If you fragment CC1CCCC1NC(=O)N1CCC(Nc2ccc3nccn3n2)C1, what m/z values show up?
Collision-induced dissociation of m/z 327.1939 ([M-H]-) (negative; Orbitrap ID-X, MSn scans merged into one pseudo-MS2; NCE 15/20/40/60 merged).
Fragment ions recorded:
strong (>30%): 202.110 [C10H12N5-]
medium (5-30%): 118.041 [C6H4N3-] 133.052 [C6H5N4-]
weak (<5%): 81.046 [C4H5N2-] 91.030 [C5H3N2-] 147.068 [C7H7N4-] 159.068 [C8H7N4-] 200.094 [C10H10N5-] 327.193 [C17H23N6O-]
